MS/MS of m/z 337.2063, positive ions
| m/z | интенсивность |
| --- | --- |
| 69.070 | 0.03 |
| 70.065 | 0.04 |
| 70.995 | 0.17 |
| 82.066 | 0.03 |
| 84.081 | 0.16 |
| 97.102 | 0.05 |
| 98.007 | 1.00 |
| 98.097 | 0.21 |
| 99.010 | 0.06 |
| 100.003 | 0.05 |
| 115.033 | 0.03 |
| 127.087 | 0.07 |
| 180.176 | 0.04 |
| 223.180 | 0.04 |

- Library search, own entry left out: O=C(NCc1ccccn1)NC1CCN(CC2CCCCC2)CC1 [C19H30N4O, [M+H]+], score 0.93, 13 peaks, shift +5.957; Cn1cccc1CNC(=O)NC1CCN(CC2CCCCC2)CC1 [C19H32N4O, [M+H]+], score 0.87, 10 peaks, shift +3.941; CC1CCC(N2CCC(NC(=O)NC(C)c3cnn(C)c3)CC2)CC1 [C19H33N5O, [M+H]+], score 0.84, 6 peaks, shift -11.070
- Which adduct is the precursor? [M+H]+
- Anyone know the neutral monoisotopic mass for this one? 336.1984
- Formula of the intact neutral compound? C17H28N4OS
- Main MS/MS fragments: 127.087 C6H11N2O+; 98.097 C6H12N+; 98.007 C4H4NS+; 97.102 C7H13+; 84.081 C5H10N+
- Are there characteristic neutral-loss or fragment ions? 84.081 = tetrahydropyridinium (piperidine type)
- Deduced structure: O=C(NCc1cscn1)NC1CCN(CC2CCCCC2)CC1
- Instrument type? Bruker timsTOF Pro 2
- Collision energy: 60 eV
- CCS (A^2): 184.2
